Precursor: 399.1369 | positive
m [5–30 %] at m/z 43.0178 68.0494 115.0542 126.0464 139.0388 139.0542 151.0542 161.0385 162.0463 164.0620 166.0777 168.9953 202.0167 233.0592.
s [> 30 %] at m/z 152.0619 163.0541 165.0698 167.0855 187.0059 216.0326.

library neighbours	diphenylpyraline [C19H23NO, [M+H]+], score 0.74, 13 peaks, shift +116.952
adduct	[M+H]+
formula	C21H22N2O4S
smiles	Cc1oc(C)c(S(N)(=O)=O)c1C(=O)N(C)Cc1ccccc1-c1ccccc1
instrument	Orbitrap ID-X, MSn scans merged into one pseudo-MS2
collision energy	stepped or merged NCE 15/20/40/60
